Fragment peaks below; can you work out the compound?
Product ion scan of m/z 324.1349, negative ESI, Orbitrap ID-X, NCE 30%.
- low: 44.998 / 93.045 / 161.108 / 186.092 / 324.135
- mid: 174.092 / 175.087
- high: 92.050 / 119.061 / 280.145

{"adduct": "[M-H]-", "formula": "C18H19N3O3", "smiles": "O=C(O)c1cccc(N2CCCC(C(=O)Nc3ccccc3)C2)n1"}
